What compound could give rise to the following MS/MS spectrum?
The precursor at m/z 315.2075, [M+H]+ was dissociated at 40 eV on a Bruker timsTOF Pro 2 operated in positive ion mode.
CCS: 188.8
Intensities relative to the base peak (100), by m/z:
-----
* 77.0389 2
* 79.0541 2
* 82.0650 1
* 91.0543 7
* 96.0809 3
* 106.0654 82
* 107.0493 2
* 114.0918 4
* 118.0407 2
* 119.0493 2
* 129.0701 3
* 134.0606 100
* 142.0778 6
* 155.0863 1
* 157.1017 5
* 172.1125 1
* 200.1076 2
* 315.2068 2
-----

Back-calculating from [M+H]+, 315.2075 - 1.0073 yields a neutral mass of 314.2002 Da.
Searched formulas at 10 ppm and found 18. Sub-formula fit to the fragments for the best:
C16H27FN2O3 -1.1 ppm, 46%
C19H26N2O2 +2.5 ppm, 99%
C14H27ClN6 +5.3 ppm, 89%
C12H23FN8O +7.4 ppm, 95%
C14H24F2N6 -9.0 ppm, 47%
C19H26N2O2 (+2.5 ppm, RDBE 8) gives the best fit to the product ions.
Top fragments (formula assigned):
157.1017 C12H13+, loss of C7H14N2O2
142.0778 C11H10+, loss of C8H17N2O2
134.0606 C8H8NO+, loss of C11H19NO
114.0918 C6H12NO+, loss of C13H15NO
106.0654 C7H8N+, loss of C12H19NO2
91.0543 C7H7+, loss of C12H20N2O2; benzyl/tropylium
Give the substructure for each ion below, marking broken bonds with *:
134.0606 *Cc1ccc(C(=O)N*)cc1
114.0918 *N1CCC(CO)CC1
91.0543 *Cc1ccc(*)cc1
Identified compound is N-(cyclopent-3-en-1-yl)-4-{[4-(hydroxymethyl)piperidin-1-yl]methyl}benzamide; C19H26N2O2; O=C(NC1CC=CC1)c1ccc(CN2CCC(CO)CC2)cc1
